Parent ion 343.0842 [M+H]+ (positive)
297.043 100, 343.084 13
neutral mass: 342.0771
candidate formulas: C10H16ClF5N2O3 (-0.1 ppm), C13H20F2O4S2 (-0.5 ppm), C18H15ClN2O3 (-0.6 ppm); 48 CHNOPSFCl formulas within 5 ppm
formula: C18H15ClN2O3
neutral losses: C2H6O (ethanol) to 297.043
smiles: c1ccc2c(C(=O)OCC)c(N)c(C(=O)c3ccc(Cl)cc3)n2c1
instrument: Orbitrap ID-X
collision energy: NCE 15%
